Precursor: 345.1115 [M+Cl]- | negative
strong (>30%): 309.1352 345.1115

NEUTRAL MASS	310.1430
CANDIDATE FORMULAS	C14H22ClF3N2 (-0.8 ppm), C14H24F2O3S (+2.2 ppm), C17H18N4O2 (-2.8 ppm); 16 CHNOPSFCl formulas within 5 ppm
FORMULA	C17H18N4O2
FRAGMENTS	309.1352 C17H17N4O2-
RDBE	11
SMILES	Cc1onc(-c2ccccc2)c1C(=O)NCCCn1ccnc1
INSTRUMENT	Orbitrap ID-X
COLLISION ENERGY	15% (normalized)
